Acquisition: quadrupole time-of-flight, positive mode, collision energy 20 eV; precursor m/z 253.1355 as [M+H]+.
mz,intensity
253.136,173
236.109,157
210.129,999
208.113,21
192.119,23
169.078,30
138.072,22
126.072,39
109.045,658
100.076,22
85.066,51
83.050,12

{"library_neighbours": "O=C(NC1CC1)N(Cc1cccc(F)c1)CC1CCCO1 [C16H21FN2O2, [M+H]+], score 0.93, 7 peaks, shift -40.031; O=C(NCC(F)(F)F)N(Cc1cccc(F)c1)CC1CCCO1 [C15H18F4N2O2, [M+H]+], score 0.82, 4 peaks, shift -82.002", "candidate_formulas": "C10H18F2N2O3 (-1.3 ppm), C13H17FN2O2 (+3.2 ppm), C6H14F2N8O (+9.4 ppm); 11 CHNOPSFCl formulas within 10 ppm", "formula": "C13H17FN2O2", "fragments": "236.109 C13H15FNO2+, 210.129 C12H17FNO+, 109.045 C7H6F+", "diagnostic_ions": "109.045 = fluorobenzyl", "smiles": "NC(=O)N(Cc1cccc(F)c1)CC1CCCO1"}
